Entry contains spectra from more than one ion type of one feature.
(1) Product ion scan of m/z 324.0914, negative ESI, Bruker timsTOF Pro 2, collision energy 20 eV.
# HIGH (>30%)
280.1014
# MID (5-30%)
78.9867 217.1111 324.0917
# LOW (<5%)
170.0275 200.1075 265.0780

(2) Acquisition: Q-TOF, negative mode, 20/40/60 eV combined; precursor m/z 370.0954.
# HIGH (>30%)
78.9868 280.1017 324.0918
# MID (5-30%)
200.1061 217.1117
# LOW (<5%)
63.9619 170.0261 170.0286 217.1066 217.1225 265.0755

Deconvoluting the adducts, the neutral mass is 325.0987 from 324.0914 as [M-H]-, 325.0972 from 370.0954 as [M+HCOO]-.
formula: C15H19NO5S
fragments: from the [M+HCOO]- precursor, 324.0918 C15H18NO5S-, 280.1017 C14H18NO3S-, 217.1117 C13H15NO2-, 78.9868 CH3O2S-, 63.9619 O2S-
smiles: CC(CC(=O)Nc1cc(C(=O)O)cc(S(C)(=O)=O)c1)C1CC1
